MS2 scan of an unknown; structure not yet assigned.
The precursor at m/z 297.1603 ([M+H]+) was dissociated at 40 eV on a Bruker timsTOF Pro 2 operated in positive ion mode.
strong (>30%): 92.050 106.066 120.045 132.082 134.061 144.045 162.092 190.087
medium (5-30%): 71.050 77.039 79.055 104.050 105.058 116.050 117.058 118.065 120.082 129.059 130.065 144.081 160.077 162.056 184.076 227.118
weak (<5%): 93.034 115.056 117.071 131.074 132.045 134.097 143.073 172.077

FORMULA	C18H20N2O2
SMILES	CN(C(=O)c1cccc(NC2CCOC2)c1)c1ccccc1
